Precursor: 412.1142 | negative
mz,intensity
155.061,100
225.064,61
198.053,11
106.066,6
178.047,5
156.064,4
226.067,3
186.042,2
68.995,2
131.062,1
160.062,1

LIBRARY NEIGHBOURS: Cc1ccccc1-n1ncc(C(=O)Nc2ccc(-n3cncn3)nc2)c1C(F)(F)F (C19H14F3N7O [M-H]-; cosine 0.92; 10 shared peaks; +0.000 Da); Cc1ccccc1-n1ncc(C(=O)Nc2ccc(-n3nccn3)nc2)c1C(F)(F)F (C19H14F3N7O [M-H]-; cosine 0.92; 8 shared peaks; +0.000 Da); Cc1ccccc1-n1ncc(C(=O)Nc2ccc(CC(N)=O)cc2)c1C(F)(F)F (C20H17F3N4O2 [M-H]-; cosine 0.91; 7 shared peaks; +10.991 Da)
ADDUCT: [M-H]-
NEUTRAL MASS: 413.1212
FORMULA: C19H14F3N7O
SMILES: c1nn(-c2cccc(C)c2)c(C(F)(F)F)c1C(=O)Nc1ccc(-n2nccn2)nc1
NAME: 1-(3-methylphenyl)-N-[6-(2H-1,2,3-triazol-2-yl)pyridin-3-yl]-5-(trifluoromethyl)-1H-pyrazole-4-carboxamide
INSTRUMENT: Bruker timsTOF Pro 2
COLLISION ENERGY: 40 eV
CCS: 201.1
